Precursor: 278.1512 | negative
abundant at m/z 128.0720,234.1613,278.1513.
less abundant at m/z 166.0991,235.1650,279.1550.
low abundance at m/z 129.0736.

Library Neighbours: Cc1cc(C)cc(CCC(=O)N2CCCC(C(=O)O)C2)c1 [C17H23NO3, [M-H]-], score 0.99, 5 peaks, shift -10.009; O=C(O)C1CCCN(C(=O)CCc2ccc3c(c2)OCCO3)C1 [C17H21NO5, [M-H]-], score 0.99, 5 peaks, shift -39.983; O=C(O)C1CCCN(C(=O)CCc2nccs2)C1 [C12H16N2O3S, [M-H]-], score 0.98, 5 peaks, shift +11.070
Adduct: [M-H]-
Neutral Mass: 279.1583
Candidate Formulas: C14H21N3O3 (+0.7 ppm), C11H22FN3O4 (-3.4 ppm), C9H22ClN7O (+3.7 ppm), C13H26ClNO3 (-5.9 ppm), C14H24ClF2N (+7.0 ppm); 11 CHNOPSFCl formulas within 10 ppm
Formula: C14H21N3O3
Fragments: 234.1613 C13H20N3O-; 166.0991 C8H12N3O-; 128.0720 C6H10NO2-
Neutral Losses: CO2 (carbon dioxide) to 234.1613
Smiles: Cc1nn(C)cc1CCC(=O)N1CCCC(C(=O)O)C1
Instrument: Bruker timsTOF Pro 2
Collision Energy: 20/40/60 eV combined
Ccs: 164.8
